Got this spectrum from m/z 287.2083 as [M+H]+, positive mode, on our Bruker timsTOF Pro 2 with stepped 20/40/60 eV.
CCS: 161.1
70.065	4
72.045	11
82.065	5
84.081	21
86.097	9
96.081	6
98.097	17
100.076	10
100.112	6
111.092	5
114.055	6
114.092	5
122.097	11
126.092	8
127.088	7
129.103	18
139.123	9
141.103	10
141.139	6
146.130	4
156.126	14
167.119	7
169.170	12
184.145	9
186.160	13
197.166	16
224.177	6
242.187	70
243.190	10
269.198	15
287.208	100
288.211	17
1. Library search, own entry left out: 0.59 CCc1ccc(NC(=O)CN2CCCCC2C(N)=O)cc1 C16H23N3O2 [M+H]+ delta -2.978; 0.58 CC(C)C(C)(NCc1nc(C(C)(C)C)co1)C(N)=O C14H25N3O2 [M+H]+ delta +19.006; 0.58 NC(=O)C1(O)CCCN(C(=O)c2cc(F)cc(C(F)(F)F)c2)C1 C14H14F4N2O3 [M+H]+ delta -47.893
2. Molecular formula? C13H26N4O3
3. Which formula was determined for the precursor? C13H27N4O3+
4. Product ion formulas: 269.198 C13H25N4O2+; 242.187 C12H24N3O2+; 197.166 C11H21N2O+; 186.160 C9H20N3O+; 156.126 C8H16N2O+; 129.103 C6H13N2O+; 98.097 C6H12N+; 84.081 C5H10N+
5. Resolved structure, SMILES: CCC(C(N)=O)N1CCN(C(CC)C(N)=O)CC(O)C1
